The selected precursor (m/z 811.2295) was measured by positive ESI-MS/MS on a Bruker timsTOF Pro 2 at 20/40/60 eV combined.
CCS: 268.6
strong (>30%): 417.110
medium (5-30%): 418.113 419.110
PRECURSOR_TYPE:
[2M+Na]+
Assigned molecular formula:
C18H22N2O6S
